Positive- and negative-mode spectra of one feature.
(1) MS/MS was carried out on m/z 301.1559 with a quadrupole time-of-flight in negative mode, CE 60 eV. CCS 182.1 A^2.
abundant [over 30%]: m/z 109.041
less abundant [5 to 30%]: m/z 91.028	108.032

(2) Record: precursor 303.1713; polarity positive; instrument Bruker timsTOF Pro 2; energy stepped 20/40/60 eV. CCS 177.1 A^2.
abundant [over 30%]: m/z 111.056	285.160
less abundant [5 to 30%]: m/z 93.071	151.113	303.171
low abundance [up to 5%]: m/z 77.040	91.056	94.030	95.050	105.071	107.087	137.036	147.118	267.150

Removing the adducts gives 302.1632 from 301.1559 as [M-H]-; 302.1640 from 303.1713 as [M+H]+.
Formula: C17H22N2O3
Fragments: from the [M+H]+ precursor, 285.160 C17H21N2O2+; 151.113 C10H15O+; 137.036 C6H5N2O2+; 111.056 C5H7N2O+; 93.071 C7H9+
Smiles: O=C(CC12CC3CC(CC(O)(C3)C1)C2)Nc1cnccc1O
